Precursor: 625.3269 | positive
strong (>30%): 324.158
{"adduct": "[2M+Na]+", "formula": "C18H23NO3", "fragments": "324.158 C18H23NNaO3+", "rdbe": "8", "instrument": "Bruker timsTOF Pro 2", "collision_energy": "20/40/60 eV combined", "ccs": "252.7"}
